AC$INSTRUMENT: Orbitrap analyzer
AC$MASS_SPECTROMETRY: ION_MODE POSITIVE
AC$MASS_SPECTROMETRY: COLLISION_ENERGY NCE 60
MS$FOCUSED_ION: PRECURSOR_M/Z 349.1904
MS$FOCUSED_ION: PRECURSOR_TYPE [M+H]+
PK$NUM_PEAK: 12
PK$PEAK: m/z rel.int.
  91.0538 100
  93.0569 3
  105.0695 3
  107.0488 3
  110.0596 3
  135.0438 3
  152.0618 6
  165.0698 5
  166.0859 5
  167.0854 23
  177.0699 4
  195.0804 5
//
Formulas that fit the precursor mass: C14H28N4O4S (0.0 ppm), C19H28ClF3 (-0.1 ppm), C22H24N2O2 (-1.9 ppm), C11H26F2N4O6 (+3.1 ppm), C17H27F3N2S (-4.5 ppm); 20 CHNOPSFCl formulas within 5 ppm
Give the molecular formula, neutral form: C22H24N2O2
Q: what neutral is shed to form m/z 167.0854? C9H14N2O2
What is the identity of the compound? 1-[2-(benzyloxy)-3-ethoxyphenyl]-N-(pyridin-2-ylmethyl)methanamine
Q: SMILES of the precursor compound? CCOc1cccc(CNCc2ccccn2)c1OCc1ccccc1
